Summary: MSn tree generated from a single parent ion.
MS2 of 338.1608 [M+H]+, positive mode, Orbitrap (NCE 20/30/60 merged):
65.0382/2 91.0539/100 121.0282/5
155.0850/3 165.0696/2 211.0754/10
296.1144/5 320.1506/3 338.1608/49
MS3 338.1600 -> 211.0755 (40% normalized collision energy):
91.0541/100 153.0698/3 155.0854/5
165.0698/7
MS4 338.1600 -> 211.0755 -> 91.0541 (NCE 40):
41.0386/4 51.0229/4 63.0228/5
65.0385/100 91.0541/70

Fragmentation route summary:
C18H20N5O2+ -(C4H9N5)-> C14H11O2+ -(C7H4O2)-> C7H7+
Formula	C18H19N5O2
Smiles	CCCn1nnc(NC(=O)c2cccc(OCc3ccccc3)c2)n1
Name	3-(benzyloxy)-N-(2-propyl-2H-tetrazol-5-yl)benzamide
